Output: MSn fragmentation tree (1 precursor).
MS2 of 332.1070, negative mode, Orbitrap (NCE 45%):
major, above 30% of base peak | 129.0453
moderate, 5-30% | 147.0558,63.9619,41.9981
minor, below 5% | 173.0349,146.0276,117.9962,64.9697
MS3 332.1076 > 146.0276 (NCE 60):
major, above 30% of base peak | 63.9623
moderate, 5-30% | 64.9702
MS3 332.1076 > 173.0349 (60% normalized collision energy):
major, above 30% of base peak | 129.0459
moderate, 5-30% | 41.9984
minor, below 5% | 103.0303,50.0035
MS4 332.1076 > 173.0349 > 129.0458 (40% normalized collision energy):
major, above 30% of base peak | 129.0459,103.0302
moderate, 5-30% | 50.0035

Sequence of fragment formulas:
C16H18N3O3S- -(C11H10N2O)-> C5H8NO2S-
{"adduct": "[M-H]-", "formula": "C16H19N3O3S", "smiles": "CC1(C)CC(NC(=O)c2ccnc3ccncc23)CCS1(=O)=O"}
